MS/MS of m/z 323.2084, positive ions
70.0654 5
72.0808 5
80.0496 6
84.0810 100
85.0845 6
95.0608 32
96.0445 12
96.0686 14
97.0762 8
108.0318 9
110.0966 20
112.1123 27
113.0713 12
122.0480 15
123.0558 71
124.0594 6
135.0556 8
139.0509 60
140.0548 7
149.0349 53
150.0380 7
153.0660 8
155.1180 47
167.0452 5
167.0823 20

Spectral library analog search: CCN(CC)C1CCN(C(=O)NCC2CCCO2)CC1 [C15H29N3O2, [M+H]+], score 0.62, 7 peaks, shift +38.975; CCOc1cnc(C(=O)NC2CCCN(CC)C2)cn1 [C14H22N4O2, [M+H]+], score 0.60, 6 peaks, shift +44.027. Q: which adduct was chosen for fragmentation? [M+H]+. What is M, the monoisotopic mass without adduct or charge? 322.2005. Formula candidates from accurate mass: C16H26N4O3 (+2.0 ppm), C10H27N8O2P (+5.2 ppm), C14H23FN8 (-5.7 ppm), C14H25F3N4O (+9.6 ppm); 17 CHNOPSFCl formulas within 10 ppm. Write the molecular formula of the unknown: C16H26N4O3. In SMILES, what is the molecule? CCOC(=O)c1cc(NC(=O)NCCCN2CCCC2)cn1C. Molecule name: ethyl 1-methyl-4-({[3-(pyrrolidin-1-yl)propyl]carbamoyl}amino)-1H-pyrrole-2-carboxylate. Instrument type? Bruker timsTOF Pro 2. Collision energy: 60 eV. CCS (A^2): 186.3.
